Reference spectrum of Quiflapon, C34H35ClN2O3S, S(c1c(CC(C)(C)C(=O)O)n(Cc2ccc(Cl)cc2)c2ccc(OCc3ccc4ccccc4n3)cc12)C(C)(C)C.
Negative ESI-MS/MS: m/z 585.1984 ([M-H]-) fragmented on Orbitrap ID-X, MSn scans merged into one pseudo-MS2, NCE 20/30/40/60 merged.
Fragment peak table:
<peaks>
	m=89.043;h=15 (C4H9S-)
	m=184.076;h=10
	m=217.056;h=19
	m=231.071;h=47
	m=285.001;h=17
	m=342.071;h=82
	m=368.050;h=23
	m=373.136;h=17
	m=443.131;h=11
	m=495.092;h=10
	m=510.116;h=19
	m=585.197;h=100 (C34H34ClN2O3S-)
</peaks>
